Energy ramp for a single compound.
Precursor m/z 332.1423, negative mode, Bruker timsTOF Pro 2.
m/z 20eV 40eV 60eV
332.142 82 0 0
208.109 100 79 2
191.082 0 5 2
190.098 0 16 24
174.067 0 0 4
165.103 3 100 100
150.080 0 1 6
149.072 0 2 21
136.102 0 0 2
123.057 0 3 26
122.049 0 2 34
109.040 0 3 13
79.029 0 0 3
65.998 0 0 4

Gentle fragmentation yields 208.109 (C10H14N3O2-) as the main ion, while stronger fragmentation makes 165.103 (C9H13N2O-) the main ion.
1. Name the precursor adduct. [M-H]-
2. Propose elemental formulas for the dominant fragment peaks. 208.109 C10H14N3O2-, 190.098 C10H12N3O-, 165.103 C9H13N2O-, 149.072 C8H9N2O-, 109.040 C5H5N2O-
3. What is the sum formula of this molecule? C17H20FN3O3
4. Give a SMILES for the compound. Cc1nc(C(C)(C)C)[nH]c(=O)c1C(=O)NCc1ccc(O)c(F)c1
